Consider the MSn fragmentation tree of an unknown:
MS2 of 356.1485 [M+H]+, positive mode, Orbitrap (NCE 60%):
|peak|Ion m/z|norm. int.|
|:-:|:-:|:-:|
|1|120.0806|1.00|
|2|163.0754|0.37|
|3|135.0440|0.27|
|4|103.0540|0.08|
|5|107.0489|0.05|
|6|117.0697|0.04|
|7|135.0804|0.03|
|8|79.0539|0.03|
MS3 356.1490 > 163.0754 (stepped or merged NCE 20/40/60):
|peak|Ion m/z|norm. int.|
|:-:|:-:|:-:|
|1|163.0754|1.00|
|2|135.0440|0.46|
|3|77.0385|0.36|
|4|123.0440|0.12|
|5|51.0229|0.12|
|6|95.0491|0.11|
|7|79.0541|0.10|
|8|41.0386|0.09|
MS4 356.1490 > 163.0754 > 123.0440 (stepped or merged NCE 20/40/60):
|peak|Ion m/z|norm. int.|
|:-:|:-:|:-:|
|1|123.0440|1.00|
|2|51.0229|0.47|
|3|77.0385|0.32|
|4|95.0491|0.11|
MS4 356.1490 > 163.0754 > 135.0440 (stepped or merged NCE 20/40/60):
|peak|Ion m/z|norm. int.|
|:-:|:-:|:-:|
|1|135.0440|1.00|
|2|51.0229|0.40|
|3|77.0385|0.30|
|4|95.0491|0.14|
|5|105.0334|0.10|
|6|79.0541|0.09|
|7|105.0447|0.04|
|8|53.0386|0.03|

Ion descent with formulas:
C20H22NO5+ -(C10H11NO3)-> C10H11O2+ -(C3H4)-> C7H7O2+
C20H22NO5+ -(C10H11NO3)-> C10H11O2+ -(C2H4)-> C8H7O2+
1. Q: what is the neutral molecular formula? C20H21NO5
2. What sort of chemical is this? Organic acids and derivatives / Carboxylic acids and derivatives
3. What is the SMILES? O=C(Cc1ccc2c(c1)OCCCO2)NC(Cc1ccccc1)C(=O)O
